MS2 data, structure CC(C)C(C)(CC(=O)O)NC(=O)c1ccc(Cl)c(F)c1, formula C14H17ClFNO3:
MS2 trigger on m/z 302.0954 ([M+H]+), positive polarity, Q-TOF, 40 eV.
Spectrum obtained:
mass/charge | 69.071 | 83.086 | 86.097 | 87.082 | 93.071 | 95.030 | 111.081 | 128.991 | 131.006 | 156.986 | 174.012
height | 6 | 15 | 2 | 9 | 4 | 2 | 27 | 14 | 3 | 100 | 33
assignment | C5H9+ | C6H11+ | C5H12N+ | C5H11O+ | - | C6H4F+ | C7H11O+ | C6H3ClF+ | C6H5ClF+ | C7H3ClFO+ | C7H6ClFNO+
CCS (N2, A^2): 166.8
